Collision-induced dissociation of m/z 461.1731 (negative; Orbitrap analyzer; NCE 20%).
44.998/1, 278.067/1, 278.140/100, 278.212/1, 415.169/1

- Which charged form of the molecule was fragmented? [M+HCOO]-
- Computed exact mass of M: 416.1748
- Which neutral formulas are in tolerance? C18H21F5N6 (+0.3 ppm), C22H25FN2O5 (+0.4 ppm), C18H24N8O2S (+1.5 ppm), C16H31Cl2FN4O3 (-2.0 ppm); 67 CHNOPSFCl formulas within 5 ppm
- Predicted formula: C22H25FN2O5
- Assign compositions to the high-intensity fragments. 278.140 C15H20NO4-
- Proposed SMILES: COc1ccc(C(=O)NC2CCCC(OC(=O)Nc3ccc(F)cc3)C2)c(OC)c1
